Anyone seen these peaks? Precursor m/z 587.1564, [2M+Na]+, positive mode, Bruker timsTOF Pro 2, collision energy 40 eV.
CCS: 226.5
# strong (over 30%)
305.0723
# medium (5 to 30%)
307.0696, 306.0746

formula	C16H14N2OS
